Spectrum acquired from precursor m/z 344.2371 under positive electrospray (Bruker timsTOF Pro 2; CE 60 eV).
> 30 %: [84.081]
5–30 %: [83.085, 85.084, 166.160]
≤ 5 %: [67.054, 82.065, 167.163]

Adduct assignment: [M+H]+
Anyone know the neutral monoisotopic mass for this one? 343.2293
Formula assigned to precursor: C17H34N3O2S+
Which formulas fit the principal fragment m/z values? 166.160 C11H20N+; 84.081 C5H10N+; 83.085 C6H11+
Propose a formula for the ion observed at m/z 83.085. C6H11+
Fragment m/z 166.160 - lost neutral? C6H14N2O2S
Are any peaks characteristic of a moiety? 84.081 = tetrahydropyridinium (piperidine type)
Give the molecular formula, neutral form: C17H33N3O2S
How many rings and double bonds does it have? 3
Key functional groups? secondary amine, tertiary amine, sulfonamide, piperidine
Resolved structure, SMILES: CS(=O)(=O)N1CCC(NC2CCCN(C3CCCCC3)C2)CC1
